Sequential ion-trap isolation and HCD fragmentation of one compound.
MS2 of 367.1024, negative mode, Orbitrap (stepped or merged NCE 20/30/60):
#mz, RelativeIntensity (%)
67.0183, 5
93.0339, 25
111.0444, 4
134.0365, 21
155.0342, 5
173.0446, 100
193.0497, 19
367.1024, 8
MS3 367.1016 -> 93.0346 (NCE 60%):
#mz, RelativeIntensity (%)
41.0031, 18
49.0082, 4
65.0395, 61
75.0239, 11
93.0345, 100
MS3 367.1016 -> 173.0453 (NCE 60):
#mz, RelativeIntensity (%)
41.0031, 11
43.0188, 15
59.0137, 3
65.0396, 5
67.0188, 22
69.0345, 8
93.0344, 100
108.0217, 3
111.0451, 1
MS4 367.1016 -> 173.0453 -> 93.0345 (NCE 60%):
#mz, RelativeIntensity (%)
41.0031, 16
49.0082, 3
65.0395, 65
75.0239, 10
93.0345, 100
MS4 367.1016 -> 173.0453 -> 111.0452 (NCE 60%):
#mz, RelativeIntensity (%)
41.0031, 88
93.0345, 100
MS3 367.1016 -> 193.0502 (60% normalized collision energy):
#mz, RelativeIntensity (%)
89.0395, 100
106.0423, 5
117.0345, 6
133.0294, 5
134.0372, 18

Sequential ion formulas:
C17H19O9- -(C11H14O8)-> C6H5O-
C17H19O9- -(C10H10O4)-> C7H9O5- -(CH4O4)-> C6H5O-
C17H19O9- -(C10H10O4)-> C7H9O5- -(CH2O3)-> C6H7O2-
C17H19O9- -(C7H10O5)-> C10H9O4-
Adduct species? [M-H]-. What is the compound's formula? C17H20O9. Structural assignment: COc1cc(C=CC(=O)OC2C(O)CC(O)(C(=O)O)CC2O)ccc1O. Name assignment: 4-Feruloylquinic acid. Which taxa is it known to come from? Coffea canephora, Coffea arabica.
